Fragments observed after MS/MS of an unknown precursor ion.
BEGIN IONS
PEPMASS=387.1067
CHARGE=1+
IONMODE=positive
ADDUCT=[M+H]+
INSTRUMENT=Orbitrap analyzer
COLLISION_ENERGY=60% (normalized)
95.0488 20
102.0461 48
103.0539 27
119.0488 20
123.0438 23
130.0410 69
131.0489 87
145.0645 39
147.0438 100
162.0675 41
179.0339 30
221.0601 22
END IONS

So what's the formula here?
C20H18O8
What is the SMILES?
COc1cc(C2Oc3c(OC)cc4ccc(=O)oc4c3OC2CO)ccc1O
So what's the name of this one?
Cleomiscosin A
Biological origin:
Hibiscus taiwanensis, Brucea javanica, Jatropha multifida, Hibiscus syriacus and others
